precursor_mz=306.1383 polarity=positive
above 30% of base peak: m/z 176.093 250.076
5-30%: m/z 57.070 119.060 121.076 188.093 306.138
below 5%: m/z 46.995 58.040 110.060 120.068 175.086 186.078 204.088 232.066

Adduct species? [M+H]+
Composition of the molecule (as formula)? C14H19N5OS
NEUTRAL_LOSSES: C4H8 (butene) to 250.076
What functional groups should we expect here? amide, thioether, pyridine
Identify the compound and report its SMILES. Cc1cccc(-c2nc(NC(=O)CSC(C)(C)C)n[nH]2)n1
MS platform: Orbitrap ID-X
Energy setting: merged NCE 20/30/60
